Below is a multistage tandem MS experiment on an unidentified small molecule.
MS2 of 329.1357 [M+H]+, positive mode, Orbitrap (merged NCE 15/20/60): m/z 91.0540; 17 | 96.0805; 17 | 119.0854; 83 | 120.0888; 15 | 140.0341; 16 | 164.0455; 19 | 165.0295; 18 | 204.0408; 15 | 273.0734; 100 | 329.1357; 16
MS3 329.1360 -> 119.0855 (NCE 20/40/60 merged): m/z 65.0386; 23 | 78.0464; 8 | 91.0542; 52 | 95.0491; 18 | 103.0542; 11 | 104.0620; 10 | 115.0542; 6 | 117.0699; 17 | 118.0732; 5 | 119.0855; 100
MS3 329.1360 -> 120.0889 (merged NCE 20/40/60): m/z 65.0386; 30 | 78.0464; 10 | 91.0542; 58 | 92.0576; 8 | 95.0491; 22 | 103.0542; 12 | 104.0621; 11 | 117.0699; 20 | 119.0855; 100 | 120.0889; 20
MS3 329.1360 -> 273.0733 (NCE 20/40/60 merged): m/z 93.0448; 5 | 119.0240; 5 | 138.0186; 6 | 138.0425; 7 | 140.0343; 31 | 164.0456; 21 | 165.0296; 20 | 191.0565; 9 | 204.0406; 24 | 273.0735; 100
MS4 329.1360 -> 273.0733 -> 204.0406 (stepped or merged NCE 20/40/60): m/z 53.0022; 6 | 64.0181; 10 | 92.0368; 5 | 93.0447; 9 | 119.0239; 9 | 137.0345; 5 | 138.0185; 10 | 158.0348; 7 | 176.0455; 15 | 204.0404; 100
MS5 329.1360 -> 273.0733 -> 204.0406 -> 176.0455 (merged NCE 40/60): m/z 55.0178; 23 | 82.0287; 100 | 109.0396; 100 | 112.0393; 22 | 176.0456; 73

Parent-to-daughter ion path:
C15H17N6O3+ -(C4H8)-> C11H9N6O3+ -(C2H3N3)-> C9H6N3O3+ -(CO)-> C8H6N3O2+
{"formula": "C15H16N6O3", "smiles": "CC(C)(C)OC(=O)c1ccc(-n2[nH]cc(-n3ccnn3)c2=O)nc1", "name": "IOX4"}
